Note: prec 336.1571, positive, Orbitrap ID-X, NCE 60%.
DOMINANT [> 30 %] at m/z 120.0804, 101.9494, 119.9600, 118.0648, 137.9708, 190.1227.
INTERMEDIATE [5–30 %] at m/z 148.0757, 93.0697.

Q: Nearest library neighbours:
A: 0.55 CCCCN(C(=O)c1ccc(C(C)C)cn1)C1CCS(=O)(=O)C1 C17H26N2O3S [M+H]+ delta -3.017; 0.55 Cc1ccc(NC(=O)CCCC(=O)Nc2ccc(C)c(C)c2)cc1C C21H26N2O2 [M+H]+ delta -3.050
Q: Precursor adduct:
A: [M+Na]+
Q: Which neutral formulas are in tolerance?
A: C19H23NO3 (+0.3 ppm), C17H25F2NS (+1.0 ppm), C13H29Cl2N3O (-2.8 ppm), C13H24N5O2P (+3.6 ppm); 14 CHNOPSFCl formulas within 5 ppm
Q: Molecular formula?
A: C19H23NO3
Q: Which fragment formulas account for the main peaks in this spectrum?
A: 190.1227 C12H16NO+, 120.0804 C8H10N+, 118.0648 C8H8N+
Q: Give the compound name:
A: N-(3,4-dimethylphenyl)-4-(2-methoxyphenoxy)butanamide
Q: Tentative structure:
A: c1cccc(OC)c1OCCCC(=O)Nc1ccc(C)c(C)c1
